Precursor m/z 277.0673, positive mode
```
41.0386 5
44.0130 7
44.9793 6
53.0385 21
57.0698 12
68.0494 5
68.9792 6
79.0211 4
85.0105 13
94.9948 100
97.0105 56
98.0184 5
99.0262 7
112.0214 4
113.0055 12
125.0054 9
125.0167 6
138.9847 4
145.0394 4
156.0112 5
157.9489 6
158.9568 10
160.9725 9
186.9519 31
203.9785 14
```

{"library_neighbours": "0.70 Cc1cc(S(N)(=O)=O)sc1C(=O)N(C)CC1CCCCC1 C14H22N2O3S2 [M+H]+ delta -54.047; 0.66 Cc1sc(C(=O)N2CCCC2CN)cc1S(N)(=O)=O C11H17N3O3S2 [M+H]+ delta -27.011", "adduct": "[M+H]+", "candidate_formulas": "C9H18ClFO4S (+0.7 ppm), C10H16N2O3S2 (-0.8 ppm), C7H17O9P (-3.6 ppm), C18H9FO2 (+4.9 ppm); 26 CHNOPSFCl formulas within 5 ppm", "formula": "C10H16N2O3S2", "fragments": "203.9785 C6H6NO3S2+, 186.9519 C6H3O3S2+, 158.9568 C5H3O2S2+, 125.0054 C6H5OS+, 97.0105 C5H5S+, 94.9948 C5H3S+, 57.0698 C4H9+, 53.0385 C4H5+", "diagnostic_ions": "57.0698 = butyl cation", "smiles": "CCC(C)NC(=O)c1cc(S(N)(=O)=O)c(C)s1", "instrument": "Orbitrap ID-X", "collision_energy": "60% (normalized)"}
